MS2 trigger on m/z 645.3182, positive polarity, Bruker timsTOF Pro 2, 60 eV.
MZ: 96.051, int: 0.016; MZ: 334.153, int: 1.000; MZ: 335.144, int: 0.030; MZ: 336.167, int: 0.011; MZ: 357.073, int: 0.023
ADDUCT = [2M+Na]+
FORMULA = C18H21N3O2
FRAGMENTS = 334.153 C18H21N3NaO2+
GROUPS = amide, benzene ring, piperidine, pyrazole
SMILES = c1(C2CCCN(C(=O)Cc3ccc4c(c3)CCO4)C2)ccn[nH]1
